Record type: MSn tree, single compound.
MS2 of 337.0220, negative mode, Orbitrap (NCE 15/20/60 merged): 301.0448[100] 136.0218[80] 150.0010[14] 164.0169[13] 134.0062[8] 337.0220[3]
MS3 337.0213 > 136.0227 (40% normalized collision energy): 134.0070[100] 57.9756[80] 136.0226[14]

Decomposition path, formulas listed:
C15H11ClFN2O2S- -(C8H5ClFNO2)-> C7H6NS-
Adduct	[M+Cl]-
Formula	C15H11FN2O2S
Smiles	O=C(Cn1c(=O)sc2ccccc21)Nc1cccc(F)c1
Name	N-(3-fluorophenyl)-2-(2-oxo-1,3-benzothiazol-3(2H)-yl)acetamide
